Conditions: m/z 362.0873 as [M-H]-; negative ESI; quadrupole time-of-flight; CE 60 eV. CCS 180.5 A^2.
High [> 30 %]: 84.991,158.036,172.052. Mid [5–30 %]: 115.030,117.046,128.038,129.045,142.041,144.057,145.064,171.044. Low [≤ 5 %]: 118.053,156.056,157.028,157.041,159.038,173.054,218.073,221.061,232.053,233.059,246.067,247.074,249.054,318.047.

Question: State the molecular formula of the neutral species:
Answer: C16H12F3N5O2
Question: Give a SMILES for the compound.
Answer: Cc1ccc(-n2cnnn2)cc1NC(=O)c1ccc(OC(F)(F)F)cc1
Question: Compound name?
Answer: N-[2-methyl-5-(1H-1,2,3,4-tetrazol-1-yl)phenyl]-4-(trifluoromethoxy)benzamide
